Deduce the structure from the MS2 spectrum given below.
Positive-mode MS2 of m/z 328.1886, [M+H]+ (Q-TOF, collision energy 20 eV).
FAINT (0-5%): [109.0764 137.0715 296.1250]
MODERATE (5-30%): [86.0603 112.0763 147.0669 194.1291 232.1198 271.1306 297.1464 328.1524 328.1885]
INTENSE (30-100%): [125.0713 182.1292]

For [M+H]+ the neutral molecule weighs 328.1886 - 1.0073 = 327.1813.
My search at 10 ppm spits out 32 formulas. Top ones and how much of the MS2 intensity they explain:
C16H21N7O +1.7 ppm, 97%
C13H22FN7O2 -1.8 ppm, 83%
C14H26N5O2P -3.3 ppm, 83%
In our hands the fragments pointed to C16H21N7O: +1.7 ppm, RDBE 10.
The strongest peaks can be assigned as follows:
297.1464 C15H17N6O+, loss of methylamine (CH5N)
271.1306 C13H15N6O+, loss of C3H7N
232.1198 C11H14N5O+, loss of C5H8N2
194.1291 C10H16N3O+, loss of C6H6N4
182.1292 C9H16N3O+, loss of C7H6N4
147.0669 C7H7N4+, loss of C9H15N3O
125.0713 C6H9N2O+, loss of C10H13N5
112.0763 C6H10NO+, loss of C10H12N6
86.0603 C4H8NO+, loss of C12H14N6
Bond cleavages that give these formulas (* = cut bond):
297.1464 *CCOC(CNc1nc(C)cc(C#N)n1)C(*)c1ccnn1C
271.1306 *OC(CNc1nc(C)cc(C#N)n1)C(*)c1ccnn1C
194.1291 *CC1OCCN(C)C1c1ccnn1C
182.1292 *C1OCCN(C)C1c1ccnn1C
All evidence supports C16H21N7O with the connectivity Cc1cc(C#N)nc(NCC2OCCN(C)C2c2ccnn2C)n1.
